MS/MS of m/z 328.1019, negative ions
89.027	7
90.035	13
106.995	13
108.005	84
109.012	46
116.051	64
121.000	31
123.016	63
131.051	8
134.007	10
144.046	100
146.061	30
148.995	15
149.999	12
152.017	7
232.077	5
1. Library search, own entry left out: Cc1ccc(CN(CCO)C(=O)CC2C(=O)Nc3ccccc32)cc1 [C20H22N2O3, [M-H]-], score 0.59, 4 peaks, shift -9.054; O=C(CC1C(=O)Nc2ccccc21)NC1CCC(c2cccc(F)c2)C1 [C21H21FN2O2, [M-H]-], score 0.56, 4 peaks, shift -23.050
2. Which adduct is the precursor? [M-H]-
3. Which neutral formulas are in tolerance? C11H19N7OS2 (-0.2 ppm), C12H18F3NO6 (+1.7 ppm), C18H19NO3S (+1.9 ppm), C9H20ClN5O6 (-3.1 ppm), C11H19F3N3O3P (-7.4 ppm); 58 CHNOPSFCl formulas within 10 ppm
4. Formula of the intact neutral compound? C18H19NO3S
5. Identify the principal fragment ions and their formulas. 144.046 C9H6NO-, 123.016 C6H5NS-, 116.051 C8H6N-, 109.012 C6H5S-, 108.005 C6H4S-
6. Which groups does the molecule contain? amide, alcohol, benzene ring
7. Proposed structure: CCS(=O)c1ccccc1C(=O)NC1c2ccccc2CC1O
8. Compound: 2-(ethanesulfinyl)-N-[(1R,2S)-2-hydroxy-2,3-dihydro-1H-inden-1-yl]benzamide
9. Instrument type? Bruker timsTOF Pro 2
10. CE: 60 eV
11. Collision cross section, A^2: 177.4
